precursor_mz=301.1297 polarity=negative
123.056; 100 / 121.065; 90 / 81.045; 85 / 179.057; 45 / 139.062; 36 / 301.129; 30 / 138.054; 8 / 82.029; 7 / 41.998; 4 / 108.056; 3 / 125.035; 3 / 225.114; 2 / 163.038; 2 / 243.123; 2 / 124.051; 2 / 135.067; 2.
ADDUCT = [M-H]-
NEUTRAL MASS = 302.1379
FORMULA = C15H18N4O3
DIAGNOSTIC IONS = 41.998 = cyanate
RDBE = 9
SMILES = CCc1ccc(OCC(=O)NNC(=O)c2cc(C)[nH]n2)cc1
INSTRUMENT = Orbitrap ID-X
COLLISION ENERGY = NCE 30
